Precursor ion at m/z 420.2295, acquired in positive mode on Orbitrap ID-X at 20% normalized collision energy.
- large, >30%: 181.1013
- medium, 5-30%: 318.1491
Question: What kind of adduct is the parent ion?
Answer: [M+H]+
Question: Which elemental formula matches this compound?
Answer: C25H29N3O3
Question: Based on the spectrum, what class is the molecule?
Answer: Biphenyls and derivatives
Question: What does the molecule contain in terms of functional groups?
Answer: amide; methoxy; secondary amine; benzene ring; pyridine
Question: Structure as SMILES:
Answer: C(Oc1ccc(CNCCNC(C)=O)c(OC)n1)c1cccc(-c2ccccc2)c1C
